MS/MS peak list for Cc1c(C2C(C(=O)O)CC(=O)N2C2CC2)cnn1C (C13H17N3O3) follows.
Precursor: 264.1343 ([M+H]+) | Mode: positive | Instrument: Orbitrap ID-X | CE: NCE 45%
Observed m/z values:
56.0493, int 106 / 58.0649, int 271 / 68.0492, int 40 / 79.0539, int 58 / 94.0649, int 110 / 96.0805, int 1000 / 97.0757, int 356 / 107.0601, int 111 / 108.0806, int 61 / 109.0758, int 61 / 133.0759, int 159 / 135.0915, int 773 / 161.0708, int 143 / 163.0865, int 75 / 164.1181, int 38 / 179.0815, int 92
